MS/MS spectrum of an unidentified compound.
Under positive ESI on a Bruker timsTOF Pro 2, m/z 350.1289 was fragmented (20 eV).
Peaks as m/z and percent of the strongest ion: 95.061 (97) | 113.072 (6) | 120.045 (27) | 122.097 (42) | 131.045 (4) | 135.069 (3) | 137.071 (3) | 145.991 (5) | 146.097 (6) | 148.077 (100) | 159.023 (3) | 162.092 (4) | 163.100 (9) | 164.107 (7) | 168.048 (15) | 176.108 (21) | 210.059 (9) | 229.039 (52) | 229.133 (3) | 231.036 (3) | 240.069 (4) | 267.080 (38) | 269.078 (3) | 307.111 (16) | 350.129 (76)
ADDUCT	[M+H]+
FORMULA	C15H19N5O3S
SMILES	CCN(C(=O)CS(=O)(=O)Cc1nnnn1C1CC1)c1ccccc1
